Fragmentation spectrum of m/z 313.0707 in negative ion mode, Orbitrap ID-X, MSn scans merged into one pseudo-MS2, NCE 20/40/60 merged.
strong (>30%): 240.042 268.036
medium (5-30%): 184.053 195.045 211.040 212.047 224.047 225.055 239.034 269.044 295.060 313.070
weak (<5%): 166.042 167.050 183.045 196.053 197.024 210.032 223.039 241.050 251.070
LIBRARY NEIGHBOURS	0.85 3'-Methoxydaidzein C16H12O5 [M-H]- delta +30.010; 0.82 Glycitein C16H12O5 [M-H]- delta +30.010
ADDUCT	[M-H]-
FORMULA	C17H14O6
NP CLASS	Polyketides; Polycyclic aromatic polyketides; Anthraquinones and anthrones
SMILES	Oc1cc(O)c2c(c1)C(=O)c1cc(CC(C)O)cc(O)c1C2=O
NAME	1,3,8-trihydroxy-6-[(2S)-2-hydroxypropyl]anthracene-9,10-dione
REPORTED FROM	Penicillium restrictum, Penicillium oxalicum, Echinaster echinophorus, Echinaster brasiliensis
